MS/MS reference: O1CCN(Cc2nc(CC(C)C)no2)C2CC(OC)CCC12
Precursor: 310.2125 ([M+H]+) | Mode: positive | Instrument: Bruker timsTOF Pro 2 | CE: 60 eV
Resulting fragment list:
[
(77.038,39) "C6H5+"
(79.054,100) "C6H7+"
(80.049,6) "C5H6N+"
(81.070,6) "C6H9+"
(86.061,9) "C4H8NO+"
(96.056,4) "C4H6N3+"
(99.070,5) "C5H9NO+"
(111.065,21)
(111.082,11) "C7H11O+"
(112.076,41) "C6H10NO+"
(152.103,6)
(152.109,14) "C9H14NO+"
(154.123,10) "C9H16NO+"
(184.134,11) "C10H18NO2+"
]
CCS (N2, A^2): 174.5
